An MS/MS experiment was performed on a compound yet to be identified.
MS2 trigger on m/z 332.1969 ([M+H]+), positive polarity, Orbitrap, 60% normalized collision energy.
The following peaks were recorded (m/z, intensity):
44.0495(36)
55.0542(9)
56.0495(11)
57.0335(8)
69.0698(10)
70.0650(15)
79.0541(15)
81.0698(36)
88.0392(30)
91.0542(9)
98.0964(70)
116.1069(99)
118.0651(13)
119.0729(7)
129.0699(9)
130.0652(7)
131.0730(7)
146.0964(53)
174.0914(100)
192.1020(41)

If [M+H]+ is correct, the neutral compound is 332.1969 - 1.0073 = 331.1896 Da.
At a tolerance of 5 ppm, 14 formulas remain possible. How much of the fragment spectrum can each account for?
C18H25N3O3 +0.1 ppm, 100%
C9H27FN7O3P -0.2 ppm, 85%
C11H25N9OS -2.0 ppm, 68%
C12H26N7O2P +3.2 ppm, 80%
C11H22FN9O2 +4.8 ppm, 80%
Best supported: C18H25N3O3, mass error +0.1 ppm, RDBE 8.
The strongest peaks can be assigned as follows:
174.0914 C11H12NO+, loss of C7H14N2O2
146.0964 C10H12N+, loss of C8H14N2O3
118.0651 C8H8N+, loss of C10H18N2O3
116.1069 C6H14NO+, loss of C12H12N2O2
98.0964 C6H12N+, loss of C12H14N2O3
81.0698 C6H9+, loss of C12H17N3O3
79.0541 C6H7+, loss of C12H19N3O3
70.0650 C4H8N+, loss of C14H18N2O3; pyrrolinium (proline/pyrrolidine immonium)
44.0495 C2H6N+, loss of C16H20N2O3
All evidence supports C18H25N3O3 with the connectivity O=C(NCc1cccc(N2CCCC2=O)c1)N1CCCC(CO)C1.
